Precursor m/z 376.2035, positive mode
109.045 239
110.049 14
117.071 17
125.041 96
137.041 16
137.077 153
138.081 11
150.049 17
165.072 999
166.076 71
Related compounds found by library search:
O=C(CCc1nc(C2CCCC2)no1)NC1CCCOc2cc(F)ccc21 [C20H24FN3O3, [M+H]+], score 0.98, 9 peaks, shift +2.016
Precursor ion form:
[M+H]+
Q: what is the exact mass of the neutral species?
375.1958
Elemental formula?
C20H26FN3O3
Give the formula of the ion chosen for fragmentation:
C20H27FN3O3+
Annotate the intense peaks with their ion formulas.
165.072 C10H10FO+; 137.077 C9H10F+; 109.045 C7H6F+
Anyone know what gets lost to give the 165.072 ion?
C10H17N3O2
Molecular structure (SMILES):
CC(C)(C)c1noc(CCCC(=O)NC2CCCOc3cc(F)ccc32)n1
Instrument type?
Bruker timsTOF Pro 2
Which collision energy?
40 eV
Collision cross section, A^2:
195.0
